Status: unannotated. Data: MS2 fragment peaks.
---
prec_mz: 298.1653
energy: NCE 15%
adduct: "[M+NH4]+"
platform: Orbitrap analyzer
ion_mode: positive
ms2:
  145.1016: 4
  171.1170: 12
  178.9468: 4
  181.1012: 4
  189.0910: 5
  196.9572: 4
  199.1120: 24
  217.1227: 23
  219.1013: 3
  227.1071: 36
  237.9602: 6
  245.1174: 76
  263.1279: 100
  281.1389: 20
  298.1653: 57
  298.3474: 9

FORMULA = C15H20O5
SMILES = C=C1C(=O)OC2C1C(O)CC1(C)C(O)CCC(C=O)C21
REPORTED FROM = Centaurea zuccariniana
